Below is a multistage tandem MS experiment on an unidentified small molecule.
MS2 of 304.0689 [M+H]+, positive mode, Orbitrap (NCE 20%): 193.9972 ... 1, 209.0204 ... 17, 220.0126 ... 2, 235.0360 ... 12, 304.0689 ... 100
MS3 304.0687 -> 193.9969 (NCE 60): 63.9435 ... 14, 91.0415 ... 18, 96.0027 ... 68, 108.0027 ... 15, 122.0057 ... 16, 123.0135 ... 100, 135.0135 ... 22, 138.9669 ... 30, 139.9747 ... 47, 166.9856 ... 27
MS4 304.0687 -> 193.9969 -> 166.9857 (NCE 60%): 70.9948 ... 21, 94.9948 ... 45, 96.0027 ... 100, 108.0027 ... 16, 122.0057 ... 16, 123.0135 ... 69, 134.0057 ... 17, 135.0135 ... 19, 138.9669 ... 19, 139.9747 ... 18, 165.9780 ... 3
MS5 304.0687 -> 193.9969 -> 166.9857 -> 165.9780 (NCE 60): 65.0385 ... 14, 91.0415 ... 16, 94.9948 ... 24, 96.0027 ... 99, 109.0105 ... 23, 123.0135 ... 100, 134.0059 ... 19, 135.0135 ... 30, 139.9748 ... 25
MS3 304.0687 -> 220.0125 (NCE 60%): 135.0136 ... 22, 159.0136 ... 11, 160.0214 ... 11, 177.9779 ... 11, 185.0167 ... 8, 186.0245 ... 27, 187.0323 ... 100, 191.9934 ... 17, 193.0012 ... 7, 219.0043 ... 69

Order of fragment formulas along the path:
C13H14N5S2+ -(C5H8N3)-> C8H6N2S2+ -(CHN)-> C7H5NS2+ -(H)-> C7H4NS2+
C13H14N5S2+ -(C3H6N3)-> C10H8N2S2+
1. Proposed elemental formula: C13H13N5S2
2. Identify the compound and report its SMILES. CSc1cccc2sc(N3CC(n4nccn4)C3)nc12
3. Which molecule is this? 4-(methylsulfanyl)-2-[3-(2H-1,2,3-triazol-2-yl)azetidin-1-yl]-1,3-benzothiazole
